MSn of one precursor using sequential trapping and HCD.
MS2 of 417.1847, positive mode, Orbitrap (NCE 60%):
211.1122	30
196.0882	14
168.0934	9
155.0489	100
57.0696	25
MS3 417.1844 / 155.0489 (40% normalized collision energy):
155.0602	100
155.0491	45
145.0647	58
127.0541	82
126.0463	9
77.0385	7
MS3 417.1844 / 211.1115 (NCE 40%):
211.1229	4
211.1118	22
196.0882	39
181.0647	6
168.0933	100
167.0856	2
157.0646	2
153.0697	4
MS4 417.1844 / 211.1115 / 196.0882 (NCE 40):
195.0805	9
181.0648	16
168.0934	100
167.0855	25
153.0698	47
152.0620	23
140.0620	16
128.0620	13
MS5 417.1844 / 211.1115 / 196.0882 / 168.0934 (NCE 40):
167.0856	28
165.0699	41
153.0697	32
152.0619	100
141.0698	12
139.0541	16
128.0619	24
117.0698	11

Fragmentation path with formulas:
C22H29N2O4S+, minus C7H14N2O3S gives C15H15O+, minus CH3 gives C14H12O+, minus CO gives C13H12+
Adduct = [M+H]+
Formula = C22H28N2O4S
Smiles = COCCOC(=O)C1=C(C)N=C2SC(C)C(=O)N2C1c1ccc(C(C)(C)C)cc1
